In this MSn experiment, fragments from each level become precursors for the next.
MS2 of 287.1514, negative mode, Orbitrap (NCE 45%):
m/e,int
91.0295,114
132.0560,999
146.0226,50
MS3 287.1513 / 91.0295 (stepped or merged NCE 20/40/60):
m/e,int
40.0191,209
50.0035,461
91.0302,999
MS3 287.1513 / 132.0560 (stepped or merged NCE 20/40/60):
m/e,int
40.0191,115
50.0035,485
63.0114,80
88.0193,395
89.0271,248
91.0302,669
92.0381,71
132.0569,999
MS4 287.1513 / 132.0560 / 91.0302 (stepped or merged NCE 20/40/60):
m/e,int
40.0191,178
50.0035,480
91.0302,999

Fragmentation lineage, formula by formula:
C15H19N4O2-, minus C8H13NO2 gives C7H6N3-, minus C2H3N gives C5H3N2-
Adduct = [M-H]-
Formula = C15H20N4O2
Smiles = Cc1nnc2ccc(C(=O)NC3CCOC(C)(C)C3)cn12
